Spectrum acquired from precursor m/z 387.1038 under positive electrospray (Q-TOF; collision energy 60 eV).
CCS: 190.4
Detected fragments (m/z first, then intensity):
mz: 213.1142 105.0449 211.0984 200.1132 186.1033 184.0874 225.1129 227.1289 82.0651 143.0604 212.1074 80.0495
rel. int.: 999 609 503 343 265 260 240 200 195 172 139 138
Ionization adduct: [M+H]+
Deduce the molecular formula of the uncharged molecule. C19H19ClN4OS
Give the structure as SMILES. c1(C)nc(-c2cccnc2)nc(N2CCOC(c3ccc(Cl)s3)C2)c1C
